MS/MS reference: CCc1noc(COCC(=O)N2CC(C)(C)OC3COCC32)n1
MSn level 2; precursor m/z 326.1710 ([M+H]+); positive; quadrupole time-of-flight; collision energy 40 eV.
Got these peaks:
strong (>30%): 228.1239 214.1084 170.1183 126.0923 98.0975
medium (5-30%): 326.1718 141.0664 111.0560 110.0971 83.0613 82.0662 81.0707
CCS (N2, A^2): 176.7
